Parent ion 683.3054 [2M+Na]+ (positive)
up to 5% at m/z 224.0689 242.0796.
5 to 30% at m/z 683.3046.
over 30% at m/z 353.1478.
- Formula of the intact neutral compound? C18H22N2O4
- Looking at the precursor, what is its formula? C36H44N4NaO8+
- Which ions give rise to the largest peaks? 353.1478 C18H22N2NaO4+
- Write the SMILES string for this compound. C1CN(c2ccc(C)cc2)C(=O)C1C(=O)N1CCC(C)(C(=O)O)C1
- What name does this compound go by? 3-methyl-1-[1-(4-methylphenyl)-2-oxopyrrolidine-3-carbonyl]pyrrolidine-3-carboxylic acid
- MS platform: Bruker timsTOF Pro 2
- CE: stepped 20/40/60 eV
- Collision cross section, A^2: 246.5
